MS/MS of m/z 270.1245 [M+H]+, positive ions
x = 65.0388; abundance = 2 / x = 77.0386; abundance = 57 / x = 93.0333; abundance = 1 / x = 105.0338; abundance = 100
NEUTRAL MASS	269.1164
FORMULA	C15H15N3O2
FRAGMENTS	105.0338 C7H5O+; 77.0386 C6H5+
NAME	2-benzoyl-1-(3-methyl-1,2,4-oxadiazol-5-yl)-2-azabicyclo[2.1.1]hexane
SMILES	Cc1noc(C23CC(CN2C(=O)c2ccccc2)C3)n1
INSTRUMENT	Bruker timsTOF Pro 2
COLLISION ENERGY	40 eV
CCS	158.0
